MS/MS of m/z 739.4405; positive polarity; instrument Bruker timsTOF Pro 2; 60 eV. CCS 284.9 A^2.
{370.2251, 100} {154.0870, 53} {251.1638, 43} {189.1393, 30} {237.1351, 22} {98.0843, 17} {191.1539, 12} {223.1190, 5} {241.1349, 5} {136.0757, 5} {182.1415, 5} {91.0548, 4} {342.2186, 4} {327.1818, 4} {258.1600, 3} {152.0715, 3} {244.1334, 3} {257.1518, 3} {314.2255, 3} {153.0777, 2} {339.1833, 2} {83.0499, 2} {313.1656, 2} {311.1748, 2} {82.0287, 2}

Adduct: [2M+H]+
Neutral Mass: 369.2165
Formula: C20H27N5O2
Rdbe: 10
Smiles: O=C(c1cn(C2CCOCC2)nn1)N1CCN(C)C(Cc2ccccc2)C1
